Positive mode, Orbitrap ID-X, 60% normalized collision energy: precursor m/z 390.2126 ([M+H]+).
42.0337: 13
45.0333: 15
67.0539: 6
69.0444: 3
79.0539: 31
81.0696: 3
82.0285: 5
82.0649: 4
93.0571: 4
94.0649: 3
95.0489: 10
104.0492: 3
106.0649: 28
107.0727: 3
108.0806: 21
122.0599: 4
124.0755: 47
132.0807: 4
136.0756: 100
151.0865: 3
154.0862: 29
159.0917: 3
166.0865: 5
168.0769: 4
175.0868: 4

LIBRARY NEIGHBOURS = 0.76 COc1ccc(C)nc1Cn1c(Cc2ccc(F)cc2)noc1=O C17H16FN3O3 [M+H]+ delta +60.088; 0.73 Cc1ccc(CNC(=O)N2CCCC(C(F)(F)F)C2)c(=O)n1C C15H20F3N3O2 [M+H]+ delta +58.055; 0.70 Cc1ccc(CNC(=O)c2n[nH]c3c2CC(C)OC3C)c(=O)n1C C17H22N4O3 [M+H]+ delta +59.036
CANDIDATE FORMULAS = C18H30F2N3O2P (+2.4 ppm), C19H27N5O4 (-2.5 ppm), C22H29ClFN3 (+4.9 ppm); 31 CHNOPSFCl formulas within 5 ppm
FORMULA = C19H27N5O4
PRECURSOR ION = C19H28N5O4+
SMILES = COCc1cnc(OC)c(CNC2CCN(c3cc(=O)n(C)c(=O)n3C)C2)c1
